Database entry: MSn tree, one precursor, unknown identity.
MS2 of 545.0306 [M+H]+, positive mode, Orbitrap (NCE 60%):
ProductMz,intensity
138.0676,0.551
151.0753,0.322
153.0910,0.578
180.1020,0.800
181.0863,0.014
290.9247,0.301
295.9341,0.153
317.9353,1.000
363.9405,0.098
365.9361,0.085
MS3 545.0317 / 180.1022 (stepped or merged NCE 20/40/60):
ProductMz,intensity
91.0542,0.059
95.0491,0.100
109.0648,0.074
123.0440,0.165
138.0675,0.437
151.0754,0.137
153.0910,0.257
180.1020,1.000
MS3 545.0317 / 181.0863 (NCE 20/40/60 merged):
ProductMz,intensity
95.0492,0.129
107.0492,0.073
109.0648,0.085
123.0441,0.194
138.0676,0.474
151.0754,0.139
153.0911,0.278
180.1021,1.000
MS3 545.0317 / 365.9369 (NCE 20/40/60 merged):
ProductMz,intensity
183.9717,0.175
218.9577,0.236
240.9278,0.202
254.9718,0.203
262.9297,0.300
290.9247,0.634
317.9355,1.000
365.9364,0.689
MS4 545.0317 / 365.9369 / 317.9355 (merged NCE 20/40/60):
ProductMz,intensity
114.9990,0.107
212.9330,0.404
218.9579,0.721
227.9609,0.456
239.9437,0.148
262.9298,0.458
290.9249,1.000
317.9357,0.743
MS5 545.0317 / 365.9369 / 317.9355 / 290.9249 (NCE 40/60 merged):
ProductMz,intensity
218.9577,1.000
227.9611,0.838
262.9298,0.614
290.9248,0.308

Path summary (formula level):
C23H18Cl2F3N2O4S+, minus C13H4Cl2F3NO2S gives C10H14NO2+
C23H18Cl2F3N2O4S+, minus C10H13NO2 gives C13H5Cl2F3NO2S+, minus CHFO gives C12H4Cl2F2NOS+, minus CHN gives C11H3Cl2F2OS+
1. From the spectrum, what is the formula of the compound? C23H17Cl2F3N2O4S
2. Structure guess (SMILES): COc1cc2c(cc1OC)CN(C(=O)c1c(Sc3c(Cl)cccc3Cl)cc(C(F)(F)F)[nH]c1=O)C2
